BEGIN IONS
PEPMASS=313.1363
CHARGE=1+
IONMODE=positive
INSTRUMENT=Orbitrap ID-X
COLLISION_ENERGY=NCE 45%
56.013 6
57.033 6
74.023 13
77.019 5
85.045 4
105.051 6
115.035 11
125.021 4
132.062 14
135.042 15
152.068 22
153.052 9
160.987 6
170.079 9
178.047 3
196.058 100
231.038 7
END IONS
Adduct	[M+H]+
Formula	C12H19F3N2O4
Smiles	O=C(NCC1COCCO1)N1CCC(O)(C(F)(F)F)CC1
